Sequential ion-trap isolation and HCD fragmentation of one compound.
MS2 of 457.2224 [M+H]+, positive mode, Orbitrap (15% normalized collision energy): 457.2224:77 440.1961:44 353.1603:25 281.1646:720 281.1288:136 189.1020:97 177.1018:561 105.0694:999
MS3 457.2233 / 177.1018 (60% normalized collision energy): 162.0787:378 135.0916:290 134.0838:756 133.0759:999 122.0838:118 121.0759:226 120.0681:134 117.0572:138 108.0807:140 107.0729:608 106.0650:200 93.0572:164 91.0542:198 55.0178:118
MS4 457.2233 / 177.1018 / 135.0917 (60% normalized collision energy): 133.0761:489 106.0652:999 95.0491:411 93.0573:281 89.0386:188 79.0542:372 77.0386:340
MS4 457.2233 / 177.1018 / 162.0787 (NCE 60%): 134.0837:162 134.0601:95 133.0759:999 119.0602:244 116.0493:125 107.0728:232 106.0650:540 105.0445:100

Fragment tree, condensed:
C27H29N4O3+, minus C17H16N2O2 gives C10H13N2O+, minus C2H2O gives C8H11N2+
C27H29N4O3+, minus C17H16N2O2 gives C10H13N2O+, minus CH3 gives C9H10N2O+
Formula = C27H28N4O3
Smiles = c1cc(C)ccc1CNC(=O)c1cccc(CNC(=O)Nc2ccc3c(c2)CCC(=O)N3C)c1
